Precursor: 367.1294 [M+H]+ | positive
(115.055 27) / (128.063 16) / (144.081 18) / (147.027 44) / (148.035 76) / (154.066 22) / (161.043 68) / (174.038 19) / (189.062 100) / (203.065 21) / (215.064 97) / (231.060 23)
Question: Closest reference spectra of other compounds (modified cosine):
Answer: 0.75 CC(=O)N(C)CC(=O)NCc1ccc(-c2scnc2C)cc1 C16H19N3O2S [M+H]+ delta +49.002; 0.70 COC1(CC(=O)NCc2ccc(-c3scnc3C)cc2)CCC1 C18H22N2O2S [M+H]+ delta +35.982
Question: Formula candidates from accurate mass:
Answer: C18H20F2N2O2S (+2.1 ppm), C16H24ClFO6 (-6.6 ppm), C13H23FN4O3S2 (+7.0 ppm); 121 CHNOPSFCl formulas within 10 ppm
Question: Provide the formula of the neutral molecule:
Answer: C18H20F2N2O2S
Question: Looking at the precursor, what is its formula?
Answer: C18H21F2N2O2S+
Question: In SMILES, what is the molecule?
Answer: Cc1ncsc1-c1ccc(CNC(=O)C(F)(F)C2(O)CCCC2)cc1
Question: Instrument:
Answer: Bruker timsTOF Pro 2
Question: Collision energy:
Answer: 60 eV
Question: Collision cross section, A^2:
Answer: 194.9
